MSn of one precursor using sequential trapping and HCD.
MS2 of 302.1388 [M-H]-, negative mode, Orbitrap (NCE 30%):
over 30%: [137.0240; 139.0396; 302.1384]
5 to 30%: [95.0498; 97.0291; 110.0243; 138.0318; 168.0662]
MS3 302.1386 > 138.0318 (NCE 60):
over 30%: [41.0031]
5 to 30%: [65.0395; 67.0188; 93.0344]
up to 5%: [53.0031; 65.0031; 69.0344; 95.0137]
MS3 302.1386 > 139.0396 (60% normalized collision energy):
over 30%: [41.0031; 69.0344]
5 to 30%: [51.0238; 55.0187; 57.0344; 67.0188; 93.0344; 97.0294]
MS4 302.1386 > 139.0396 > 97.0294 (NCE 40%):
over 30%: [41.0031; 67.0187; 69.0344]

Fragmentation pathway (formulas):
C17H20NO4- -(C10H14NO)-> C7H6O3-
C17H20NO4- -(C10H13NO)-> C7H7O3- -(C2H2O)-> C5H5O2-
formula	C17H21NO4
smiles	CC(Cc1ccc(O)cc1)NCC(O)c1cc(O)cc(O)c1
name	fenoterol
